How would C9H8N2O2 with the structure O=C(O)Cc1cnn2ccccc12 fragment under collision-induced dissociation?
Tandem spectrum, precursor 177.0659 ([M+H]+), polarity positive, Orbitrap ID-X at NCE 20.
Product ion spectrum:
131.0605|46;
133.0762|14;
159.0555|3;
177.0660|100
